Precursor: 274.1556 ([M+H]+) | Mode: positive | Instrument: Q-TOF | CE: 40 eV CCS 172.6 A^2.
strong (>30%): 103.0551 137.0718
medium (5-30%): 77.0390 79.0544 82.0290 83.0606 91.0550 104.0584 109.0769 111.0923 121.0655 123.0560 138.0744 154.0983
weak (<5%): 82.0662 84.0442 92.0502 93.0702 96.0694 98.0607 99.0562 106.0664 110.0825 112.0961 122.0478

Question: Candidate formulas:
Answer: C15H19N3O2 (+2.2 ppm), C10H20ClN7 (+5.3 ppm), C9H21F2N3O4 (-6.2 ppm), C10H19F4N3O (+7.0 ppm), C8H16FN9O (+7.8 ppm); 12 CHNOPSFCl formulas within 10 ppm
Question: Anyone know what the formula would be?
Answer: C15H19N3O2
Question: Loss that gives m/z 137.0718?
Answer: C8H11NO
Question: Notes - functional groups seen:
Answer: amide, alcohol, benzene ring, pyrazole
Question: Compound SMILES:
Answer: CCc1nn(C)cc1C(=O)NC(CO)c1ccccc1
